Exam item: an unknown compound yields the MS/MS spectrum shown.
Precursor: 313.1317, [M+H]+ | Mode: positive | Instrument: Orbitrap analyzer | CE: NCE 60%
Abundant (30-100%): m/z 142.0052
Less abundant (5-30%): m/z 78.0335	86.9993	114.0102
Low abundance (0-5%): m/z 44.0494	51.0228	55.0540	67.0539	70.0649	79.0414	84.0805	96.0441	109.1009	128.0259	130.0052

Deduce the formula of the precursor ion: C15H22ClN2O3+
Write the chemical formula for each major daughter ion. 142.0052 C6H5ClNO+; 114.0102 C5H5ClN+; 96.0441 C5H6NO+; 78.0335 C5H4N+
Which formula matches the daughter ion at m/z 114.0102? C5H5ClN+
Proposed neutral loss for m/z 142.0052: C9H17NO2
Deduce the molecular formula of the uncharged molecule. C15H21ClN2O3
Count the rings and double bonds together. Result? 6
Structural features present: carboxylic acid, amide, piperidine, aryl chloride
Structure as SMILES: Cn1cc(Cl)cc1C(=O)N1CCCC(C(C)(C)C(=O)O)C1
